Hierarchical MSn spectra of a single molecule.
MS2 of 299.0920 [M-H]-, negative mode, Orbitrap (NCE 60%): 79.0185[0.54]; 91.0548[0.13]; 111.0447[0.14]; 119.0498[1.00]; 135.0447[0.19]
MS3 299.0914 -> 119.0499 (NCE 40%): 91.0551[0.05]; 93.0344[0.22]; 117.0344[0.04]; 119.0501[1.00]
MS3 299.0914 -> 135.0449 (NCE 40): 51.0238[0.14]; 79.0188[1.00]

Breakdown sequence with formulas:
C17H15O5- -(C9H8O4)-> C8H7O-
C17H15O5- -(C9H8O3)-> C8H7O2-
FORMULA: C17H16O5
CLASS: Phenylpropanoids and polyketides > Flavonoids > Flavans
SMILES: Cc1c(O)c(C)c2c(c1O)C(=O)CC(c1ccc(O)cc1)O2
NAME: Farrerol
